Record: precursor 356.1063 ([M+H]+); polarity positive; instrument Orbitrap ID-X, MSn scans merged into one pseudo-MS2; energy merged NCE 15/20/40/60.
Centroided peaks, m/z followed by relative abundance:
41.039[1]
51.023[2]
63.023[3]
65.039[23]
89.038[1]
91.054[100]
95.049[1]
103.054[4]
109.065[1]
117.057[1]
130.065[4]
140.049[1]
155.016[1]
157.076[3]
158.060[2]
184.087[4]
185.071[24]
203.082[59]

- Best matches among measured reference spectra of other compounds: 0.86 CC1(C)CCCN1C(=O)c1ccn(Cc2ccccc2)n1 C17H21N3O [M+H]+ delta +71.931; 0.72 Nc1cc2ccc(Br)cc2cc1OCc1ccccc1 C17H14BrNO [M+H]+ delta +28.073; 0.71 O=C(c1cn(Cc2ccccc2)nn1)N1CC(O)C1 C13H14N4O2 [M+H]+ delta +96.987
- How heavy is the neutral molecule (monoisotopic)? 355.0991
- Formula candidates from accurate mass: C18H17N3O3S (-0.1 ppm), C15H21ClF3NOS (+1.6 ppm), C10H21N5O5S2 (+1.7 ppm); 48 CHNOPSFCl formulas within 5 ppm
- From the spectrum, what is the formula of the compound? C18H17N3O3S
- Can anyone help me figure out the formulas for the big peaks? 185.071 C11H9N2O+, 184.087 C11H10N3+, 91.054 C7H7+
- Which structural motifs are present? amide, sulfonamide, benzene ring, pyrazole
- Annotated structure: Cc1ccc(S(=O)(=O)NC(=O)c2ccn(Cc3ccccc3)n2)cc1
